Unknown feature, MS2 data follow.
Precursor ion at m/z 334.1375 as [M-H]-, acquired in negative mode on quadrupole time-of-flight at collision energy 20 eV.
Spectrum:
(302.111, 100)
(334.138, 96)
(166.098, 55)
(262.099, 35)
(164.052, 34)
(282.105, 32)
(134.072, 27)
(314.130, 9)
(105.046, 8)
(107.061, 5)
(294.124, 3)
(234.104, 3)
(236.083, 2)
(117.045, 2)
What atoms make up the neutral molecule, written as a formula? C17H19F2N3O2
Proposed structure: COC1CC(c2ncc[nH]2)N(C(=O)CCc2cccc(F)c2F)C1
